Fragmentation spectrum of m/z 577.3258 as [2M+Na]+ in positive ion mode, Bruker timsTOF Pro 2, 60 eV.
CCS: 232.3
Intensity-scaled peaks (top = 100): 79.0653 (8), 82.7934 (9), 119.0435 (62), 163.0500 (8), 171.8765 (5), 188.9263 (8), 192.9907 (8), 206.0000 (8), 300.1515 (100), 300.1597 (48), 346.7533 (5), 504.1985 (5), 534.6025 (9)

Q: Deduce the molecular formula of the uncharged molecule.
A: C16H23NO3
Q: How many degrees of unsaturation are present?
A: 6
Q: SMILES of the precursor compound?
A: COCc1cccc(CC(=O)NC2CCC2COC)c1
